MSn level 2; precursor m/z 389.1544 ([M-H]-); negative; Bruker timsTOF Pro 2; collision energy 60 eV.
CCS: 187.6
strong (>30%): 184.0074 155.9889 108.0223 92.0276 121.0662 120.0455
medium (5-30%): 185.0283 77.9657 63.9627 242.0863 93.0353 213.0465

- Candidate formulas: C20H26N2O4S (+0.9 ppm), C17H33ClF2OS2 (-3.2 ppm), C21H27FN2S2 (+4.4 ppm); 117 CHNOPSFCl formulas within 10 ppm
- Assigned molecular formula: C20H26N2O4S
- What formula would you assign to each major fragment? 155.9889 C6H4O3S-, 121.0662 C8H9O-, 92.0276 C6H4O-
- Present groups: amide; sulfonamide; benzene ring
- Give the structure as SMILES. CCCN(CC(=O)Nc1ccccc1C)S(=O)(=O)c1ccc(OCC)cc1
- Assigned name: N-(2-methylphenyl)-2-(N-propyl-4-ethoxybenzenesulfonamido)acetamide
